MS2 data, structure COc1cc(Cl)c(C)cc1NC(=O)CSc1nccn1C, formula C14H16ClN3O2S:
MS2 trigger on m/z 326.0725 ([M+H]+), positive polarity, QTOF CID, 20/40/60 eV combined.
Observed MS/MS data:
[71.990, 5] C2H2NS+
[81.045, 2] C4H5N2+
[82.053, 9] C4H6N2+
[83.060, 9] C4H7N2+
[93.045, 2]
[94.053, 2]
[95.060, 11]
[106.065, 3] C7H8N+
[113.017, 14] C4H5N2S+
[127.033, 57] C5H7N2S+
[155.028, 100] C6H7N2OS+
[162.055, 3] C9H8NO2+
[168.021, 2] C8H7ClNO+
[177.078, 3]
[308.062, 3] C14H15ClN3OS+
[326.073, 21] C14H17ClN3O2S+
